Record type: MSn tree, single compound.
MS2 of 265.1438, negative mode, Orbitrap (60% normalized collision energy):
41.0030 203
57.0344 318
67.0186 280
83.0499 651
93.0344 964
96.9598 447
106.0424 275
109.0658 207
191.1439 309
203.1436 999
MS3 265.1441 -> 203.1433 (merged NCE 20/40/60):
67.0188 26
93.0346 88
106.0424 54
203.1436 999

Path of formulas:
C15H21O4- -(CH2O3)-> C14H19O-
1. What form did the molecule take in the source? [M-H]-
2. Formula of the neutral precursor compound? C15H22O4
3. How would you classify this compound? Terpene lactones
4. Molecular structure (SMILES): CC1=C2CC3(C)C(C)CCCC3C(O)C2(O)OC1=O
